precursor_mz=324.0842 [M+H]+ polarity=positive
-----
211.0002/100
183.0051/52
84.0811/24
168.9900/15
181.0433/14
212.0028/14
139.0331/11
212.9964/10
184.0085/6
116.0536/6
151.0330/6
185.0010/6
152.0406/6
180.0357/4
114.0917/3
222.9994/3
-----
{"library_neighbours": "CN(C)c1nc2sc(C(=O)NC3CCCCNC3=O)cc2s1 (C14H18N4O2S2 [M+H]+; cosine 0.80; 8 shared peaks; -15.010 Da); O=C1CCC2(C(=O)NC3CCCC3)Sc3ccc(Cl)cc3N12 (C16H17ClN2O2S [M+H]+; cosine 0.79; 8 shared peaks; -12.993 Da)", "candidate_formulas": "C13H17Cl2F2N3 (+0.5 ppm), C11H18FN3O3S2 (-1.4 ppm), C14H17N3O2S2 (+2.2 ppm), C10H13F3N5O2P (+3.2 ppm); 71 CHNOPSFCl formulas within 10 ppm", "formula": "C14H17N3O2S2", "smiles": "C1CCNC(=O)C(SCc2cc(=O)n3c(C)csc3n2)C1", "instrument": "Bruker timsTOF Pro 2", "collision_energy": "40 eV", "ccs": "169.6"}
